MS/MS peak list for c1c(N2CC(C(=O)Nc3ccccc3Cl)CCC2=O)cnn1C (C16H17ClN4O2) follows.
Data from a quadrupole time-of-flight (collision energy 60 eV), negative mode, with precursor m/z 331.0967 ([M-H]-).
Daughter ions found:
90.034:100 95.049:9 106.041:13 108.020:45 126.011:89 135.045:21 150.067:16
